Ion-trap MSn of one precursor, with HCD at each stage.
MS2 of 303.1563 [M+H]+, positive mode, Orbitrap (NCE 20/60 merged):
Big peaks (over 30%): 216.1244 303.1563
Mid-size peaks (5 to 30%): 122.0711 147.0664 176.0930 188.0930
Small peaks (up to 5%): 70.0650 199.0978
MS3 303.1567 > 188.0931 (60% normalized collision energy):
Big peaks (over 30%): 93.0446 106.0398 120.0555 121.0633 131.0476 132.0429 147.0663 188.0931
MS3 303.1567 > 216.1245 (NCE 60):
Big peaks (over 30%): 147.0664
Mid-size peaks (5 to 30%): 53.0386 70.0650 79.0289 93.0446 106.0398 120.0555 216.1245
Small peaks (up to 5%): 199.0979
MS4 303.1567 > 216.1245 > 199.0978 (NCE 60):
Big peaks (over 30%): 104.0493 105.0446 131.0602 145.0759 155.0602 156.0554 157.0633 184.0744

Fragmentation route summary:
C14H19N6O2+ -(C5H9NO2)-> C9H10N5+
C14H19N6O2+ -(C3H5NO2)-> C11H14N5+ -(H3N)-> C11H11N4+
Deduce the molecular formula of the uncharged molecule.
C14H18N6O2
What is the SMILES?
Cc1nc(N2CCC(N3CCOC3=O)C2)c2cnn(C)c2n1
